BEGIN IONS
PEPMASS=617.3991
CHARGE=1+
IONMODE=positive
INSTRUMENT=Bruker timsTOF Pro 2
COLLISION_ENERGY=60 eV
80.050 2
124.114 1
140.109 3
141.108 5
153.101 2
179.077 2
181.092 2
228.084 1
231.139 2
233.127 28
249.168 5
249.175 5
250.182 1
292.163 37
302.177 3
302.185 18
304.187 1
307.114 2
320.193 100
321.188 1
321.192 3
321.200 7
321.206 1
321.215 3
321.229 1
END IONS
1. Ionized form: [2M+Na]+
2. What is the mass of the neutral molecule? 297.2052
3. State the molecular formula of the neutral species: C15H27N3O3
4. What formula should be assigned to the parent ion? C30H54N6NaO6+
5. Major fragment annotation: 302.185 C15H25N3NaO2+, 292.163 C13H23N3NaO3+, 233.127 C11H18N2NaO2+
6. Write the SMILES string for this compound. CC(C)NC(=O)CCNC(=O)C1(N2CCOCC2)CCC1
